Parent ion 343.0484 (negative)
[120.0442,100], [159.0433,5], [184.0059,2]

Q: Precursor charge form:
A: [M-H]-
Q: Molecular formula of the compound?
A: C13H11F3N4O2S
Q: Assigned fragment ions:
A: 159.0433 C8H6F3-
Q: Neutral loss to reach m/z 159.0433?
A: C5H4N4O2S
Q: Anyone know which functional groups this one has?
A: nitrile; sulfonamide; benzene ring; pyrazole; trifluoromethyl
Q: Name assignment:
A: N-(4-cyano-3-methyl-1H-pyrazol-5-yl)-1-[2-(trifluoromethyl)phenyl]methanesulfonamide
Q: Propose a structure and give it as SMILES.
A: Cc1n[nH]c(NS(=O)(=O)Cc2ccccc2C(F)(F)F)c1C#N
Q: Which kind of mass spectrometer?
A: Bruker timsTOF Pro 2
Q: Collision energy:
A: 40 eV
Q: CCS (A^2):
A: 164.9
